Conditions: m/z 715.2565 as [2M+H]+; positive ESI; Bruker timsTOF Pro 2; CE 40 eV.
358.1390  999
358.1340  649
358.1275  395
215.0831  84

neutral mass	357.1259
formula	C17H19N5O2S
